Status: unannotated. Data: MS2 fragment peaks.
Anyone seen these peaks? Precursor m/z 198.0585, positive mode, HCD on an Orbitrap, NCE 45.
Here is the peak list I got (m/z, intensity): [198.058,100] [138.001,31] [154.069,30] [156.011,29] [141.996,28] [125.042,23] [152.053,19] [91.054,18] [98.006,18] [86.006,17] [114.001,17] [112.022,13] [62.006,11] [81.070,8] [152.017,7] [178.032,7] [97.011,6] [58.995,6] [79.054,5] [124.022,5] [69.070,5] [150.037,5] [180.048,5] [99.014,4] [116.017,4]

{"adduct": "[M+H]+", "formula": "C9H11NO2S", "groups": "carboxylic acid; thiazole", "smiles": "O=C(O)c1scnc1C1CCCC1"}
